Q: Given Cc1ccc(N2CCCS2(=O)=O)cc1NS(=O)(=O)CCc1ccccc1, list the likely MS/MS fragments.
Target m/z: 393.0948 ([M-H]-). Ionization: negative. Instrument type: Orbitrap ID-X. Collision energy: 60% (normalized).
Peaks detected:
strong (>30%): 63.962 [O2S-] 133.077 [C8H9N2-] 161.108 [C10H13N2-]
medium (5-30%): 64.970 [HO2S-] 225.070 [C10H13N2O2S-]
